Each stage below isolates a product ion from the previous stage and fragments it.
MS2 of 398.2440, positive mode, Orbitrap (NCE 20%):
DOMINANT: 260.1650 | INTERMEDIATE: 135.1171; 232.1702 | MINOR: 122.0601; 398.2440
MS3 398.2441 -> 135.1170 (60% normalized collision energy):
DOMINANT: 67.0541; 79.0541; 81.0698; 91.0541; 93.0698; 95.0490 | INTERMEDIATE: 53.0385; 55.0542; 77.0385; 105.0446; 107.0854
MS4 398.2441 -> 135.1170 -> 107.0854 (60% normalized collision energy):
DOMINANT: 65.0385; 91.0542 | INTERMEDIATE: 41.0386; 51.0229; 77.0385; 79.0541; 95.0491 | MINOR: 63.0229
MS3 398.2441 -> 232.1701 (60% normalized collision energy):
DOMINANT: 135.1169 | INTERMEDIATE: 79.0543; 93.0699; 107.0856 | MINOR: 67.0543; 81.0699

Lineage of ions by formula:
C23H32N3O3+ -(C13H17N3O3)-> C10H15+ -(C2H4)-> C8H11+
C23H32N3O3+ -(C8H10N2O2)-> C15H22NO+
1. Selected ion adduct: [M+H]+
2. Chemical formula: C23H31N3O3
3. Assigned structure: COc1ccc(CNC(=O)C2CCCN2C(=O)C23CC4CC(CC(C4)C2)C3)cn1
